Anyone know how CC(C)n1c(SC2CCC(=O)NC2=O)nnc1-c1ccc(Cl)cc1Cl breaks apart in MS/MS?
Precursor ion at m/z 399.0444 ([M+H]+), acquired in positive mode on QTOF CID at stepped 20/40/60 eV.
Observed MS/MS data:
TALL (above 30% of base peak): 245.9655 [C8H6Cl2N3S+], 283.9817 [C11H8Cl2N3S+], 356.9974 [C13H11Cl2N4O2S+], 399.0453 [C16H17Cl2N4O2S+]. MEDIUM (5-30%): 84.0445 [C4H6NO+], 171.9724, 213.9938 [C8H6Cl2N3+], 246.9617, 311.9750 [C12H8Cl2N3OS+].
Collision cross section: 191.2
